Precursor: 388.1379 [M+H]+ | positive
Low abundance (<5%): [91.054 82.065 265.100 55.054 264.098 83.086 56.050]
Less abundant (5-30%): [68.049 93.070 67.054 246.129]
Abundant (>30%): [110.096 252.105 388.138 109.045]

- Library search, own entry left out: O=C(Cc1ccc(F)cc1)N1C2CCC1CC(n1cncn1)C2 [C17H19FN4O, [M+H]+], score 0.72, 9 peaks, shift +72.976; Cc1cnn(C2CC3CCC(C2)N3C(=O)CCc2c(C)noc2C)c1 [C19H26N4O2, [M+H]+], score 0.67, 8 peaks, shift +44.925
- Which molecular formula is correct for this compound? C21H22FNO3S
- Formula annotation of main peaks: 252.105 C13H18NO2S+, 110.096 C7H12N+, 109.045 C7H6F+, 93.070 C7H9+, 68.049 C4H6N+
- Telltale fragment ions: 109.045 = fluorobenzyl, 91.054 = benzyl/tropylium
- Structure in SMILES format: O=C(Cc1ccc(F)cc1)N1C2CCC1CC(S(=O)(=O)c1ccccc1)C2
- MS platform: Orbitrap ID-X
- CE: stepped or merged NCE 20/30/60
